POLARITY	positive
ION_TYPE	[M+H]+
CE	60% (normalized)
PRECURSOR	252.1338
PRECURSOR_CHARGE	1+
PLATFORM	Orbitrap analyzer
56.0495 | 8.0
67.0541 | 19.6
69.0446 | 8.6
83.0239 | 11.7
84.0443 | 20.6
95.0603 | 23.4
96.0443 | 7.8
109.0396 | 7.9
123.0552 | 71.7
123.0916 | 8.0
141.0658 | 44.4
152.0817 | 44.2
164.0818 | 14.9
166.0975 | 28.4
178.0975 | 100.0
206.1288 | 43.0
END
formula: C12H17N3O3
rdbe: 6
smiles: COc1cc(C)nc(N2CCCC(C(=O)O)C2)n1
